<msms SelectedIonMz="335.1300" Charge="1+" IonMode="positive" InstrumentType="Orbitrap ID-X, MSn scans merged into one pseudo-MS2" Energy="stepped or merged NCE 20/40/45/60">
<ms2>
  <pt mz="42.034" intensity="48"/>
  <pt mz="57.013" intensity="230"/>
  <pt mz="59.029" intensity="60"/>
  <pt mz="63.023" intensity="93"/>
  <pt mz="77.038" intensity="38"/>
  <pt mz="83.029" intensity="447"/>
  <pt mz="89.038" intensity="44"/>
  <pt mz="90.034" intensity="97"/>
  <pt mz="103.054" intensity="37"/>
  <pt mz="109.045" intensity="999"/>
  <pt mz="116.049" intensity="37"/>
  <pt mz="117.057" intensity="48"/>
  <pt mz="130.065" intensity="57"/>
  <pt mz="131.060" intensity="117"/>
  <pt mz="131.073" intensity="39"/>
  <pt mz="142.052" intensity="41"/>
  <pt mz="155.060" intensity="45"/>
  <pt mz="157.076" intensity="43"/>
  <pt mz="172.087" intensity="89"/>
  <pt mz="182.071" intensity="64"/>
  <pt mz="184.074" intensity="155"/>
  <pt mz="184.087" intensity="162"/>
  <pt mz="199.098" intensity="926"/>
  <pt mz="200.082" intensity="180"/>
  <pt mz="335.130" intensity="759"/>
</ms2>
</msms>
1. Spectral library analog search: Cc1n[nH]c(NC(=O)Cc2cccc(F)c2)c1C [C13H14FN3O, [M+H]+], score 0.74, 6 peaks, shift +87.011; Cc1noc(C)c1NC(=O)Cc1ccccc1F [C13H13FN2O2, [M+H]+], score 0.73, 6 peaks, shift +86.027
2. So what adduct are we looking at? [M+H]+
3. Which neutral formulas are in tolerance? C12H23N4O3PS (-0.4 ppm), C19H15FN4O (-0.8 ppm), C8H20F2N6O4S (-2.3 ppm); 35 CHNOPSFCl formulas within 5 ppm
4. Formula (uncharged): C19H15FN4O
5. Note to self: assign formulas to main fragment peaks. 199.098 C11H11N4+, 184.074 C10H8N4+, 155.060 C10H7N2+, 131.060 C8H7N2+, 109.045 C7H6F+
6. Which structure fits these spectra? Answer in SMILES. Cn1nccc1-c1cccc(-c2noc(Cc3ccccc3F)n2)c1
7. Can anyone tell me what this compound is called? 5-[(2-FLUOROPHENYL)METHYL]-3-[3-(1-METHYL-1H-PYRAZOL-5-YL)PHENYL]-1,2,4-OXADIAZOLE
